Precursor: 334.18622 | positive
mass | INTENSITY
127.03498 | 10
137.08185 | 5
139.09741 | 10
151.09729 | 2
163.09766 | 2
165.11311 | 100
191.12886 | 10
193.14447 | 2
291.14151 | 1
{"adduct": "[M+H]+", "neutral_mass": "333.1801", "candidate_formulas": "C15H27NO7 (+0.6 ppm), C11H24ClN9O (-0.9 ppm), C16H23N5O3 (-3.4 ppm), C16H28FNO3S (+4.7 ppm); 13 CHNOPSFCl formulas within 5 ppm", "formula": "C16H23N5O3", "fragments": "191.12886 C10H15N4+", "rdbe": "8", "instrument": "Orbitrap ID-X", "collision_energy": "NCE 45"}
